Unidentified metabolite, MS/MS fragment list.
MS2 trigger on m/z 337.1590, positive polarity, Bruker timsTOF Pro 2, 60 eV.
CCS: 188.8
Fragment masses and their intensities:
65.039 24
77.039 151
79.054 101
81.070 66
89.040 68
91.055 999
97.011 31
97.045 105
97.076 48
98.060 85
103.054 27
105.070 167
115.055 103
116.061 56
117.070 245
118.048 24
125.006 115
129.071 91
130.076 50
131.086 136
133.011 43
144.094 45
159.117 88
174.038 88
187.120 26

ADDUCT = [M+H]+
FORMULA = C17H24N2O3S
GROUPS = lactam, sulfonamide, benzene ring
SMILES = O=C1CCN(S(=O)(=O)c2ccc(C3CCCCC3)cc2)CCN1
NAME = 1-(4-cyclohexylbenzenesulfonyl)-1,4-diazepan-5-one
